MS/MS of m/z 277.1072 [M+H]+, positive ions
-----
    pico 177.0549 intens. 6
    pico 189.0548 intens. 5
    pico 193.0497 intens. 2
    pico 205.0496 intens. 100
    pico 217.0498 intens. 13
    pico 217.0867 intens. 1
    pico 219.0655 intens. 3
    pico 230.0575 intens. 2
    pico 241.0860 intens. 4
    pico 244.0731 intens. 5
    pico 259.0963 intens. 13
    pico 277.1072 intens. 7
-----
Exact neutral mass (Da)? 276.0998
Candidate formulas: C11H12F4N4 (+0.4 ppm), C15H16O5 (+0.5 ppm), C13H18F2O2S (+1.3 ppm), C10H17ClN4O3 (+3.6 ppm), C8H19ClF2N4S (+4.4 ppm); 15 CHNOPSFCl formulas within 5 ppm
Top-ranked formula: C15H16O5
Classification: Organoheterocyclic compounds > Benzopyrans > 1-benzopyrans
Which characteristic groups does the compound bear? phenol, alcohol, benzene ring
Putative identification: Visammiol
Elucidated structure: Cc1cc(=O)c2c(O)c3c(cc2o1)OC(C(C)(C)O)C3
Q: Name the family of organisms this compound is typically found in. Apiaceae
Instrument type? Orbitrap ID-X
Which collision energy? 45% (normalized)
